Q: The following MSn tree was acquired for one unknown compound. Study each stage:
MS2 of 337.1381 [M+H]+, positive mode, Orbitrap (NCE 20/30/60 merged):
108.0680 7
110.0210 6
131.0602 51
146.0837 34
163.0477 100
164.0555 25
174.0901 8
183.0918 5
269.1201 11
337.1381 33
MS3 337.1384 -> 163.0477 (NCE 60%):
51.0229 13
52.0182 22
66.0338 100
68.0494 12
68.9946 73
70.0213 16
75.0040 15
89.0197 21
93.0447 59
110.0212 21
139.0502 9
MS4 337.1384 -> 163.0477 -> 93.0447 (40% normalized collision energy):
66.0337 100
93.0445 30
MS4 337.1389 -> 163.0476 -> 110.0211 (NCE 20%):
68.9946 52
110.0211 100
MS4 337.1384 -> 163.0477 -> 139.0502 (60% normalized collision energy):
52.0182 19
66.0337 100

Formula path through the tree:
C15H16F3N6+ -(C9H10N4)-> C6H6F3N2+ -(CHF3)-> C5H5N2+
C15H16F3N6+ -(C9H10N4)-> C6H6F3N2+ -(C3H3N)-> C3H3F3N+
1. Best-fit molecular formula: C15H15F3N6
2. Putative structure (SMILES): FC(F)(F)c1cc(Cn2cc(-c3cccc(NC)c3)nn2)n(C)n1
